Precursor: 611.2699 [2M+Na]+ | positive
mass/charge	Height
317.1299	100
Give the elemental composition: C15H22N2O2S. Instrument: Bruker timsTOF Pro 2. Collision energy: 20 eV. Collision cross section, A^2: 247.5.
